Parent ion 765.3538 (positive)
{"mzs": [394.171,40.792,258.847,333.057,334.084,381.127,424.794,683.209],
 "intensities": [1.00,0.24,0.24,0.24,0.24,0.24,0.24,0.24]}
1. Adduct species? [2M+Na]+
2. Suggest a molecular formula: C18H24F3N3O2
3. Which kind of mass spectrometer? Bruker timsTOF Pro 2
4. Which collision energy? 60 eV
5. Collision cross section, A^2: 292.2
